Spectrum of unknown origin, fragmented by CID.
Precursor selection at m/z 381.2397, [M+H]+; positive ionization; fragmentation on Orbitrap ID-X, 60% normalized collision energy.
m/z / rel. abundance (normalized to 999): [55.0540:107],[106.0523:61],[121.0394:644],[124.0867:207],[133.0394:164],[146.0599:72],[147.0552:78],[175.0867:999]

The [M+H]+ assignment implies a neutral mass of 381.2397 - 1.0073 = 380.2324 Da.
21 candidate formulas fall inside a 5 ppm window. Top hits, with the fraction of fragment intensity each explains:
C21H28N6O -0.1 ppm, 100%
C18H29FN6O2 -3.1 ppm, 100%
C19H33N4O2P -4.4 ppm, 100%
C20H33ClN4O -4.9 ppm, 100%
Equal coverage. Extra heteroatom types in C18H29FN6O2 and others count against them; C21H28N6O stands (-0.1 ppm, RDBE 11).
Explained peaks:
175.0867 C10H11N2O+, loss of C11H18N4
147.0552 C8H7N2O+, loss of C13H22N4
146.0599 C9H8NO+, loss of C12H21N5
133.0394 C7H5N2O+, loss of C14H24N4
124.0867 C6H10N3+, loss of C15H19N3O
121.0394 C6H5N2O+, loss of C15H24N4
55.0540 C4H7+, loss of C17H22N6O
Everything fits O=C(c1ccc(NCC2CC2)nc1)N1CCCCC1c1nnc2n1CCCC2, a C21H28N6O molecule.
